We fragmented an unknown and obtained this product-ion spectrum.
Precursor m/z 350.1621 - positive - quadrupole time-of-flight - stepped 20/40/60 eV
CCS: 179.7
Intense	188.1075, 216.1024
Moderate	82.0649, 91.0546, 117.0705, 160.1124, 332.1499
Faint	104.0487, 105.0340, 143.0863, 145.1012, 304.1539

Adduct [M+H]+ -> M = 350.1621 - 1.0073 = 349.1548 Da
53 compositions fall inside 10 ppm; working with C19H19N5O2 (+2.7 ppm; RDBE 13).
Explaining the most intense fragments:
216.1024 C13H14NO2+, loss of C6H6N4
188.1075 C12H14NO+, loss of C7H6N4O
160.1124 C11H14N+, loss of C8H6N4O2
91.0546 C7H7+, loss of C12H13N5O2; benzyl/tropylium
82.0649 C5H8N+, loss of C14H12N4O2
Final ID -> O=C(Nc1ccnc2ccnn12)C(c1ccccc1)N1CCCCC1=O | C19H19N5O2
